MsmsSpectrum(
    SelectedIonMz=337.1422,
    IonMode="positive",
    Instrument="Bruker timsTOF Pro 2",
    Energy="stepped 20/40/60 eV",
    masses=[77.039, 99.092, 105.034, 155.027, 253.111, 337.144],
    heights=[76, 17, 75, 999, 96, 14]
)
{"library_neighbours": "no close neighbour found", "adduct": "[M+H]+", "formula": "C16H21ClN4O2", "fragments": "253.111 C13H18ClN2O+, 155.027 C8H8ClO+, 105.034 C7H5O+, 77.039 C6H5+", "smiles": "COc1ccc(CN2CCN(C)C(c3nc(C)no3)C2)cc1Cl", "name": "4-[(3-chloro-4-methoxyphenyl)methyl]-1-methyl-2-(3-methyl-1,2,4-oxadiazol-5-yl)piperazine"}
